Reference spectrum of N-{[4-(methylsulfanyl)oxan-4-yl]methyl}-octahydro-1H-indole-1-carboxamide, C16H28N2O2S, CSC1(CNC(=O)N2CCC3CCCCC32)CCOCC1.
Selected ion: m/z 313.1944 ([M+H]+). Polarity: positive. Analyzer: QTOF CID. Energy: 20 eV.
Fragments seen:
weak	109.102, 126.128, 235.181
medium	97.066, 145.069, 169.134
strong	152.108, 265.192, 313.195
CCS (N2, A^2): 177.7
